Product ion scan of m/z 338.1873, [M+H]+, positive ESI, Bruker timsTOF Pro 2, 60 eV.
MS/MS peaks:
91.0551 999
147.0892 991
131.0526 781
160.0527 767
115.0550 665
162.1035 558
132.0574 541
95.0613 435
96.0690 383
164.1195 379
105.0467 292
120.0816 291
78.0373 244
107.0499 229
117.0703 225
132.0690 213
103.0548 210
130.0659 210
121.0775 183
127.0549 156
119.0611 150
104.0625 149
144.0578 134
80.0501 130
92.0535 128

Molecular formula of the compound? C20H23N3O2
Inferred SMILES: COc1ccccc1C1CC1C(=O)Nc1ccc(N2CCCC2)cn1
